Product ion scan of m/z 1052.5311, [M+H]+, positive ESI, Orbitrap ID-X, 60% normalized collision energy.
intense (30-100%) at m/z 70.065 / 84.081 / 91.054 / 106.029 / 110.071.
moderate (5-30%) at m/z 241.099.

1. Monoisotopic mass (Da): 1051.5240
2. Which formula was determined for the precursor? C52H70N13O11+
3. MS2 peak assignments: 110.071 C5H8N3+, 106.029 C6H4NO+, 91.054 C7H7+, 84.081 C5H10N+, 70.065 C4H8N+
4. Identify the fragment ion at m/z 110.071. C5H8N3+
5. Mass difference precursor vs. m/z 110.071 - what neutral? C47H62N10O11
6. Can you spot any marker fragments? 110.071 = histidine immonium, 91.054 = benzyl/tropylium, 70.065 = pyrrolinium (proline/pyrrolidine immonium)
7. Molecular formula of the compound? C52H69N13O11
8. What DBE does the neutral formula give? 25
9. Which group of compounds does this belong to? Amino acids, peptides, and analogues
10. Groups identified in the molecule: carboxylic acid; amide; phenol; carbamate; guanidine; benzene ring; pyridine
11. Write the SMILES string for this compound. CCC(C)C(NC(=O)C1CCCN1C(=O)C(Cc1cnc[nH]1)NC(=O)C(CCCCNC(=O)C(CCCN=C(N)N)NC(=O)OCc1ccccc1)NC(=O)C(Cc1ccc(O)cc1)NC(=O)c1cccnc1)C(=O)O
